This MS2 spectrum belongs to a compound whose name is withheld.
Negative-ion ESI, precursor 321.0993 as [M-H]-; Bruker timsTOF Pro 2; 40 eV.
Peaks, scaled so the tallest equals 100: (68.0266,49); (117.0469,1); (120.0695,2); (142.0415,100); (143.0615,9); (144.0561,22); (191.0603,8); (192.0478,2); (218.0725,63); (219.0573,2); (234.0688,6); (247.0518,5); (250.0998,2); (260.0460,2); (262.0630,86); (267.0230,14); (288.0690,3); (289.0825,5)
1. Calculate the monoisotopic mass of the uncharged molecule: 322.1066
2. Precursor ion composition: C17H13N4O3-
3. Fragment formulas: 288.0690 C16H8N4O2-, 142.0415 C8H4N3-, 68.0266 C2H2N3-
4. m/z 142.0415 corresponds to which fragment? C8H4N3-
5. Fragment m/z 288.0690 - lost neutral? CH5O
6. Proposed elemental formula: C17H14N4O3
7. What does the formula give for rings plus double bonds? 13
8. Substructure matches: ester, amide, methoxy, benzene ring
9. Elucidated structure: COC(=O)c1ccccc1NC(=O)c1cccc(-n2cncn2)c1
